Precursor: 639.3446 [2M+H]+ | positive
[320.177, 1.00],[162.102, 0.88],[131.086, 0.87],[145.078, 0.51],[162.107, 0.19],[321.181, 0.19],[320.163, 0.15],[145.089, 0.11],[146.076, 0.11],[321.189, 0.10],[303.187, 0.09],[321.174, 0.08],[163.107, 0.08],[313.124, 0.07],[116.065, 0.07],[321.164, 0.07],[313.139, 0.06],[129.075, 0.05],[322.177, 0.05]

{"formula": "C20H21N3O", "groups": "amide, benzene ring, pyridine", "smiles": "O=C(NCCc1c[nH]c2ncccc12)C1CCCc2ccccc21", "instrument": "Bruker timsTOF Pro 2", "collision_energy": "60 eV", "ccs": "245.0"}
